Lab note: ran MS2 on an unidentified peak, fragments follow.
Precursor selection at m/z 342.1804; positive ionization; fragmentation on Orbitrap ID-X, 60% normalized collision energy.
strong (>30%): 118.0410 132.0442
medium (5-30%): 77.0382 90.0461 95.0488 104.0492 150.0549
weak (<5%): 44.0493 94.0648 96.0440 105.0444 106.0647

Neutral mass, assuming [M+H]+: 342.1804 - 1.0073 = 341.1731 Da.
Formula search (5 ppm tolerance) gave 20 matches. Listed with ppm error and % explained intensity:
C14H24ClN7O +0.1 ppm, 100%
C13H24N7O2P +0.6 ppm, 100%
C12H20FN9O2 +2.1 ppm, 100%
C19H23N3O3 -2.4 ppm, 100%
C12H23N9OS -4.4 ppm, 100%
Result: C19H23N3O3 (-2.4 ppm, RDBE 10). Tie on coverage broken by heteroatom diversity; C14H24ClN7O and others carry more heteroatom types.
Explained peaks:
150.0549 C8H8NO2+, loss of C11H16N2O
132.0442 C8H6NO+, loss of C11H18N2O2
104.0492 C7H6N+, loss of C12H18N2O3
95.0488 C6H7O+, loss of C13H17N3O2
90.0461 C7H6+, loss of C12H18N3O3
Substructure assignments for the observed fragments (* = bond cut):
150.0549 *Cc1ccc(C(=O)NO)cc1
132.0442 *Cc1ccc(C(=O)N*)cc1
90.0461 *Cc1ccc(*)cc1
The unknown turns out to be Nexturastat A; its formula is C19H23N3O3 and its SMILES is CCCCN(Cc1ccc(C(=O)NO)cc1)C(=O)Nc1ccccc1.
Q: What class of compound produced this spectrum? Benzene and substituted derivatives / N-phenylureas
